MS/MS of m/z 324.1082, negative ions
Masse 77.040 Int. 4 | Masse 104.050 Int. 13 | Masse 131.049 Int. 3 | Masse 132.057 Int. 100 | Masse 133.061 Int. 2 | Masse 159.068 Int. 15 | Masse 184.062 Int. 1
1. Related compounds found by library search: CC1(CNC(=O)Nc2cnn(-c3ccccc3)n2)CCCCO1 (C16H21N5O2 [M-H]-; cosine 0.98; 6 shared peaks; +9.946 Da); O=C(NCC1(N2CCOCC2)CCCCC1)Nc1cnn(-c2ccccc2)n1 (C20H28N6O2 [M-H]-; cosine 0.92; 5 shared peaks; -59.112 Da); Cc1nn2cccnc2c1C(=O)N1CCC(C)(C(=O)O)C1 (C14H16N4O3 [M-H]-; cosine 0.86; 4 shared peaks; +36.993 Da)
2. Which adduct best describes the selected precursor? [M-H]-
3. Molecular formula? C14H14F3N5O
4. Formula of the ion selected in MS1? C14H13F3N5O-
5. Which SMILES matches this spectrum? O=C(NCC1CC1C(F)(F)F)Nc1cnn(-c2ccccc2)n1
6. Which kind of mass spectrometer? Bruker timsTOF Pro 2
7. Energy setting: 40 eV
8. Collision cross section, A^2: 176.7
